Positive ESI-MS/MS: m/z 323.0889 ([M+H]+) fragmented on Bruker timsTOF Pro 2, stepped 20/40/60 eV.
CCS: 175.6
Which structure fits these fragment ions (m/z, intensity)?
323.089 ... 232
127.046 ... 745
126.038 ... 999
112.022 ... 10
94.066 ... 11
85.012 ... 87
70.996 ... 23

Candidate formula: C15H18N2O2S2. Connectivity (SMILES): CSCC(=O)Nc1ccc(OCc2sc(C)nc2C)cc1. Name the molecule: N-{4-[(2,4-dimethyl-1,3-thiazol-5-yl)methoxy]phenyl}-2-(methylsulfanyl)acetamide.
